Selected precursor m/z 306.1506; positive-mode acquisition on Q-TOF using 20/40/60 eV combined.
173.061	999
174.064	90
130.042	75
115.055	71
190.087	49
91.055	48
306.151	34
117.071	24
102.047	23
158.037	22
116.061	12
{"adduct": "[M+H]+", "neutral_mass": "305.1427", "candidate_formulas": "C17H20FNO3 (+2.0 ppm), C12H24ClN5S (-2.5 ppm), C12H21ClFN5O (+4.8 ppm); 27 CHNOPSFCl formulas within 10 ppm", "formula": "C17H20FNO3", "rdbe": "8", "smiles": "CCc1ccc2occ(C(=O)NC3(CF)CCOCC3)c2c1"}
